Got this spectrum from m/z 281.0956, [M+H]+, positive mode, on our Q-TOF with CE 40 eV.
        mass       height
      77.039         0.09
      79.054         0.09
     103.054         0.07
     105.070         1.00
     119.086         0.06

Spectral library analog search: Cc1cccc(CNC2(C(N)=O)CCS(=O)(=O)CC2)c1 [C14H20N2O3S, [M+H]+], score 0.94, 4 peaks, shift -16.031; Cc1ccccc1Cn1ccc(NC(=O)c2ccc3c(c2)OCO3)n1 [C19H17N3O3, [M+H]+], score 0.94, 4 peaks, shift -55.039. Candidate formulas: C13H16N2O3S (+0.6 ppm), C11H18F2N2S2 (+1.3 ppm), C13H19ClF2S (+6.8 ppm); 35 CHNOPSFCl formulas within 10 ppm. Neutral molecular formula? C13H16N2O3S. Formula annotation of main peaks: 105.070 C8H9+, 103.054 C8H7+, 79.054 C6H7+, 77.039 C6H5+. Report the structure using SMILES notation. CCc1nnc(CS(=O)(=O)Cc2cccc(C)c2)o1.
